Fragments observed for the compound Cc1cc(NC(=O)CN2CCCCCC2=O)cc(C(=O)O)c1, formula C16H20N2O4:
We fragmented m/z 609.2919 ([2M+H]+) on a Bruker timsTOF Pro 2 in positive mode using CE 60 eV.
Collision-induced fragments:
126.035:10[C9H4N+] 126.092:68[C7H12NO+] 154.088:100[C8H12NO2+]
CCS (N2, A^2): 236.1
